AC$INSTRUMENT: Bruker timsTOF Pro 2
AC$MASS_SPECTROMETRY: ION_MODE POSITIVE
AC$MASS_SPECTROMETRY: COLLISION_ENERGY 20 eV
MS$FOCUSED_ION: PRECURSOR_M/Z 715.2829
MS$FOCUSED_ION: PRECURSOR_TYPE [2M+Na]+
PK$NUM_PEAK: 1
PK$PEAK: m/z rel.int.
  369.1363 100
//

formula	C17H22N4O2S
